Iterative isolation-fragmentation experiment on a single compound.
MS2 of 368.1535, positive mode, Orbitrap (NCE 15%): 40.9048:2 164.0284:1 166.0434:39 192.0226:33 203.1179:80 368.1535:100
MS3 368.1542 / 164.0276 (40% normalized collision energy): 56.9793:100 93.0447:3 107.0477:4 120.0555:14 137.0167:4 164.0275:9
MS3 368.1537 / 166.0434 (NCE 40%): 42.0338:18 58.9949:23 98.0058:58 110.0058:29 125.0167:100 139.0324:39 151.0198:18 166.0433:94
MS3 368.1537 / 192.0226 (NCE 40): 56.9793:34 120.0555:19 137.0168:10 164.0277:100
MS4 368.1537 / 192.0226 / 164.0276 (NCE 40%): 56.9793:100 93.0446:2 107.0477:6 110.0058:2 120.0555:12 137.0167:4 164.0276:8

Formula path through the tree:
C19H22N5OS+, minus C12H16N2O gives C7H6N3S+
C19H22N5OS+, minus C12H14N2O gives C7H8N3S+
C19H22N5OS+, minus C11H16N2 gives C8H6N3OS+, minus CO gives C7H6N3S+
ADDUCT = [M+H]+
FORMULA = C19H21N5OS
SMILES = Cn1cc(-c2ncc(C(=O)N3CC(CN)C(c4ccccc4)C3)s2)cn1
